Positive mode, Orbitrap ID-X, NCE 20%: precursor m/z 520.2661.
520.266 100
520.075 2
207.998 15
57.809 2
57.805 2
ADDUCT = [M+H]+
CANDIDATE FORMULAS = C27H33N7O4 (-1.1 ppm), C35H34FNO2 (+2.8 ppm), C28H42NO4PS (+3.1 ppm); 108 CHNOPSFCl formulas within 5 ppm
FORMULA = C27H33N7O4
SMILES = CNC(=O)Nc1ccc(-c2nc(N3CC4CCC(C3)O4)c3cnn(C4CCC5(CC4)OCCO5)c3n2)cc1
